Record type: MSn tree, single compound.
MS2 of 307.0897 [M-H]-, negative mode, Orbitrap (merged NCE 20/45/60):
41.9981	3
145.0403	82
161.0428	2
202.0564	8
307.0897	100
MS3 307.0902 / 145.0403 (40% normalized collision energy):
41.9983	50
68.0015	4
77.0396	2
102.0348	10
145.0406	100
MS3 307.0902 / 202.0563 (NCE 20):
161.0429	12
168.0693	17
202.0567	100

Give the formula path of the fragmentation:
C18H15N2OS-, minus C7H5O gives C11H10N2S-
Formula: C18H16N2OS
Name: INH1
Smiles: Cc1ccc(-c2csc(NC(=O)c3ccccc3)n2)c(C)c1
